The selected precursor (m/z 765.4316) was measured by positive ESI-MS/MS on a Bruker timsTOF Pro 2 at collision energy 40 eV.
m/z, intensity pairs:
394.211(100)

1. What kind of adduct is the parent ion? [2M+Na]+
2. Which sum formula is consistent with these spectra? C21H29N3O3
3. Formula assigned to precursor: C42H58N6NaO6+
4. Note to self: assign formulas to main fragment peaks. 394.211 C21H29N3NaO3+
